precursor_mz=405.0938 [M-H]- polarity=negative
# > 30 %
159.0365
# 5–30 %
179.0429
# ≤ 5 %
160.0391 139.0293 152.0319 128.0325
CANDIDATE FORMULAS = C19H17ClF2N4O2 (+0.7 ppm), C12H27N2O7PS2 (+3.3 ppm), C20H20FO6P (+7.2 ppm), C10H20ClF5N4O5 (-7.8 ppm), C18H19ClN4O5 (-8.2 ppm); 215 CHNOPSFCl formulas within 10 ppm
FORMULA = C19H17ClF2N4O2
FRAGMENTS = 179.0429 C9H5F2N2-; 159.0365 C9H4FN2-; 139.0293 C9H3N2-
GROUPS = amide, alcohol, aniline nitrogen, benzene ring, pyrazole, aryl fluoride, aryl chloride
SMILES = O=C(NCCO)c1ccc(NCc2ccn(-c3ccc(F)cc3F)n2)cc1Cl
INSTRUMENT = Bruker timsTOF Pro 2
COLLISION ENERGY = 40 eV
CCS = 203.0
